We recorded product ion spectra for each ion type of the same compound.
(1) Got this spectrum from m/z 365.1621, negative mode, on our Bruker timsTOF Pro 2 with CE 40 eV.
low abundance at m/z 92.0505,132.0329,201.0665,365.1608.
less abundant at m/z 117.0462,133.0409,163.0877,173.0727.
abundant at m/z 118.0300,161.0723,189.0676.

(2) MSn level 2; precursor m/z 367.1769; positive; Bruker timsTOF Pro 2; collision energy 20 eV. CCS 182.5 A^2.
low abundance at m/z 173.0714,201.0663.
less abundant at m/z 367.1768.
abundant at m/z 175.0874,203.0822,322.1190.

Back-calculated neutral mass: 366.1694 from 365.1621 as [M-H]-; 366.1696 from 367.1769 as [M+H]+.
Molecular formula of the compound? C20H22N4O3. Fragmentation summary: from the [M+H]+ precursor, 322.1190 C18H16N3O3+, 203.0822 C11H11N2O2+, 175.0874 C10H11N2O+. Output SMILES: CCNC(=O)c1cccc(NC(=O)Cn2c(=O)n(CC)c3ccccc32)c1.
